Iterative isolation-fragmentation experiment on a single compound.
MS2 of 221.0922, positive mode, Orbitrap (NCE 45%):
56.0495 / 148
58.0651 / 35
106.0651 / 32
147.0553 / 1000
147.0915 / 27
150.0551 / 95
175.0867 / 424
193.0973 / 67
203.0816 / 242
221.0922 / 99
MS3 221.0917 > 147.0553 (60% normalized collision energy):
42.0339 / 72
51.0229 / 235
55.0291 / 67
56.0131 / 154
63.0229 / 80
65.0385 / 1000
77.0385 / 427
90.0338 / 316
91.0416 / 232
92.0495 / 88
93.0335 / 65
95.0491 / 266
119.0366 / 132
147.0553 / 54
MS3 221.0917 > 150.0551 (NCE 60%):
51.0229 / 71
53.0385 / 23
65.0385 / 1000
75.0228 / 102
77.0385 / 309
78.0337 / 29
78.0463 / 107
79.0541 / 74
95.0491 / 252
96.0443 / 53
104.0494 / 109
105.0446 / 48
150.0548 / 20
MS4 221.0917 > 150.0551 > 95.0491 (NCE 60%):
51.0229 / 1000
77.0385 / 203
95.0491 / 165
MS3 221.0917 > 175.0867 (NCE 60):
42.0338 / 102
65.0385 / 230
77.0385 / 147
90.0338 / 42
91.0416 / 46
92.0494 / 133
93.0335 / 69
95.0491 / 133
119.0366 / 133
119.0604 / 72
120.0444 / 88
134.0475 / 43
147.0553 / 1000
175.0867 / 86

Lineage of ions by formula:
C11H13N2O3+ -(C3H6O2)-> C8H7N2O+
C11H13N2O3+ -(C3H5NO)-> C8H8NO2+ -(C2HNO)-> C6H7O+
C11H13N2O3+ -(CH2O2)-> C10H11N2O+
{"adduct": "[M+H]+", "formula": "C11H12N2O3", "smiles": "O=C(O)c1cccc(N2CCCNC2=O)c1"}
